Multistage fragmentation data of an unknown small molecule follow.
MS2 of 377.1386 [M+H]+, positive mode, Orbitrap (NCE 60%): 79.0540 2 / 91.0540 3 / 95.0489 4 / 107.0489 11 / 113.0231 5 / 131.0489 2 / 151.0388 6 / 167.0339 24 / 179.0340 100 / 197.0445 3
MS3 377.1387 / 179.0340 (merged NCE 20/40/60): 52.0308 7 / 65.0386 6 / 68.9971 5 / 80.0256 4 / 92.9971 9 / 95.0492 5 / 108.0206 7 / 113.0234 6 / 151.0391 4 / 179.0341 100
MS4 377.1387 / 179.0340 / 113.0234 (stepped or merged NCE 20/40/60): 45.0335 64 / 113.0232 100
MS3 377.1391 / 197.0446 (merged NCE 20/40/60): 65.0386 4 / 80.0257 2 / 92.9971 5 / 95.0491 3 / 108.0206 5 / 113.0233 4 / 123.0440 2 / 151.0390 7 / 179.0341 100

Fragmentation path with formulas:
C23H21O5+, minus C14H14O gives C9H7O4+
Formula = C23H20O5
Class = Phenylpropanoids and polyketides > Diarylheptanoids > Linear diarylheptanoids
Name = 2',4'-dihydroxy-3'-(2-hydroxy benzyl)-6'-methoxy chalcone
Smiles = COc1cc(O)c(Cc2ccccc2O)c(O)c1C(=O)C=Cc1ccccc1
